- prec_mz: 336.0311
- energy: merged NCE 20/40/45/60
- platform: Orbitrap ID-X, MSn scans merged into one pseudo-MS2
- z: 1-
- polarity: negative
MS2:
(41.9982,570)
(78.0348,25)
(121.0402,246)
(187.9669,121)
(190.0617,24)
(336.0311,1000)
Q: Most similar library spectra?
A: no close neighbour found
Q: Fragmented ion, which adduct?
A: [M-H]-
Q: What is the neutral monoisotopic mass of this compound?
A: 337.0385
Q: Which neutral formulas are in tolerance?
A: C15H13Cl2N3O2 (-0.3 ppm), C11H11ClF3N5S (+2.4 ppm), C8H17FNO8PS (-3.8 ppm); 49 CHNOPSFCl formulas within 5 ppm
Q: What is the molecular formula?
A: C15H13Cl2N3O2
Q: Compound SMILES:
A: O=C(NCCNC(=O)c1ccc(Cl)c(Cl)c1)c1ccncc1
